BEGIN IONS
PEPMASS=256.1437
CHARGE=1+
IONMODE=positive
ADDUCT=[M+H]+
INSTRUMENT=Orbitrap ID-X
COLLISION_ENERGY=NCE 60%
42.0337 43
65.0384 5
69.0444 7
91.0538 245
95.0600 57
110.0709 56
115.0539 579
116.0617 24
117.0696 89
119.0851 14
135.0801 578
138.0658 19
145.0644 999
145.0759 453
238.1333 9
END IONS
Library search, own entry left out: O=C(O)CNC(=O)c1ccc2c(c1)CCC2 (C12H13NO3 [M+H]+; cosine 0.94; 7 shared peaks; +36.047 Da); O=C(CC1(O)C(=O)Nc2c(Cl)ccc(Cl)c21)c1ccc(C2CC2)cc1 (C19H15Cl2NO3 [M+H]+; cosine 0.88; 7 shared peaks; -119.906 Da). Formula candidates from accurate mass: C7H21N5O3S (-0.3 ppm), C10H17F4N3 (+2.2 ppm), C15H17N3O (-2.9 ppm), C8H14FN9 (+3.2 ppm), C7H19ClFN7 (-4.0 ppm). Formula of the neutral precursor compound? C15H17N3O. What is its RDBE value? 9. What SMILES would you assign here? c1(C(=O)Nc2c(C)n[nH]c2C)ccc2c(c1)CCC2.
